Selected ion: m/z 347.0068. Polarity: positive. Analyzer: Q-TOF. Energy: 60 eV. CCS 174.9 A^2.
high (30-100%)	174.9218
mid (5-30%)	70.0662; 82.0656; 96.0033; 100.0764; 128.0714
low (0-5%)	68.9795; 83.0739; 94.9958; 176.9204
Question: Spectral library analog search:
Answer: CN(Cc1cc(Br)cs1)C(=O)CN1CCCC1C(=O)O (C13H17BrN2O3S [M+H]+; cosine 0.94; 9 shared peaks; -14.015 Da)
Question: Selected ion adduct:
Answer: [M+H]+
Question: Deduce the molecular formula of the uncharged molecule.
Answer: C12H15BrN2O3S
Question: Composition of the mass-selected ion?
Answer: C12H16BrN2O3S+
Question: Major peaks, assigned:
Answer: 174.9218 C5H4BrS+, 128.0714 C6H10NO2+, 100.0764 C5H10NO+, 96.0033 C5H4S+, 94.9958 C5H3S+, 82.0656 C5H8N+, 70.0662 C4H8N+
Question: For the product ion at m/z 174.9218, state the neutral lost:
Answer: C7H12N2O3
Question: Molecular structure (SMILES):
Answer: O=C(CN1CCCC1C(=O)O)NCc1cc(Br)cs1
Question: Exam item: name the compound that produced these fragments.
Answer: 1-({[(4-bromothiophen-2-yl)methyl]carbamoyl}methyl)pyrrolidine-2-carboxylic acid
